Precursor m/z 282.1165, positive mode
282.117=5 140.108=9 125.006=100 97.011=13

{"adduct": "[M+H]+", "formula": "C14H19NO3S", "smiles": "Cc1cscc1C(=O)N1CCCCC1CCC(=O)O", "instrument": "Bruker timsTOF Pro 2", "collision_energy": "stepped 20/40/60 eV", "ccs": "161.2"}
